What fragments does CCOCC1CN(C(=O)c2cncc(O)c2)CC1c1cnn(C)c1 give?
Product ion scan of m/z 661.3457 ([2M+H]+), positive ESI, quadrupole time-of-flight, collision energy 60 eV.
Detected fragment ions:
high, >30% | 331.177 / 122.024
mid, 5-30% | 147.094 / 181.135 / 147.087
